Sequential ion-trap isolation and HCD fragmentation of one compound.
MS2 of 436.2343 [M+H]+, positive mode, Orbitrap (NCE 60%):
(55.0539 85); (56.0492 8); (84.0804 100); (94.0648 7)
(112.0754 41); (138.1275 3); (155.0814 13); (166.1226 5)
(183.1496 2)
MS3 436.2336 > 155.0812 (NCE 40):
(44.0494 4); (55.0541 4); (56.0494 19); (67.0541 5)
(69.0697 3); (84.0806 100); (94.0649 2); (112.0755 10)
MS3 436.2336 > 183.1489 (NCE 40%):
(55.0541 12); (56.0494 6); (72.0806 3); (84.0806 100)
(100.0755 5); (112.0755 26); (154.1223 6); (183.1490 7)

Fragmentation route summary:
C24H30N5O3+ -(C17H19N3O)-> C7H11N2O2+
C24H30N5O3+ -(C14H11N3O2)-> C10H19N2O+
Q: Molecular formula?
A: C24H29N5O3
Q: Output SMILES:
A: O=C(Nc1ccccc1)Nc1ccc(NC(=O)N2CCCC(C(=O)NCC3CC3)C2)cc1
Q: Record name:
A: N3-(CYCLOPROPYLMETHYL)-N1-{4-[(PHENYLCARBAMOYL)AMINO]PHENYL}PIPERIDINE-1,3-DICARBOXAMIDE
